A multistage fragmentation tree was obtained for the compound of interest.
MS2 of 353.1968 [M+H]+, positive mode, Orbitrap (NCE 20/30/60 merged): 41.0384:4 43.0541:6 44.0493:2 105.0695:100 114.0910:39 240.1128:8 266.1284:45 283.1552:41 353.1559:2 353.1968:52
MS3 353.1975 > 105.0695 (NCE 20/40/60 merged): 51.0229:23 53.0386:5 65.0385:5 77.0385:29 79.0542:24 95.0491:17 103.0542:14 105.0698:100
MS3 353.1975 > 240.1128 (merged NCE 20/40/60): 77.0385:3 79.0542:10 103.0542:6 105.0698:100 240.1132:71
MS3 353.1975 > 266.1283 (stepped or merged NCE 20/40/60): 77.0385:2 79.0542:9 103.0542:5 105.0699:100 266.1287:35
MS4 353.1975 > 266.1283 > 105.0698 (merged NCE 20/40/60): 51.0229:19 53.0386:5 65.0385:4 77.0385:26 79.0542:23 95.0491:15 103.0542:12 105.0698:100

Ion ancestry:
C20H25N4O2+ -(C12H16N4O2)-> C8H9+
C20H25N4O2+ -(C6H11NO)-> C14H14N3O+
C20H25N4O2+ -(C4H9NO)-> C16H16N3O+ -(C8H7N3O)-> C8H9+
- Chemical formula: C20H24N4O2
- In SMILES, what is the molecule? Cc1cccc(Cn2c(=O)n(CCNC(=O)C(C)C)c3ncccc32)c1
- Name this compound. 2-METHYL-N-(2-{1-[(3-METHYLPHENYL)METHYL]-2-OXO-1H,2H,3H-IMIDAZO[4,5-B]PYRIDIN-3-YL}ETHYL)PROPANAMIDE
